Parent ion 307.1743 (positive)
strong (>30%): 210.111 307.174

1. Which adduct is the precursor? [M+H]+
2. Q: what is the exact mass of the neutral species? 306.1667
3. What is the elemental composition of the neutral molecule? C13H21F3N4O
4. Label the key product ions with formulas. 210.111 C9H15F3NO+
5. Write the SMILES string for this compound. Cc1nc(C)n(C2CCCN(CCOCC(F)(F)F)C2)n1
6. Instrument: Bruker timsTOF Pro 2
7. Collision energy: 20 eV
8. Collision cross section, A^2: 162.9
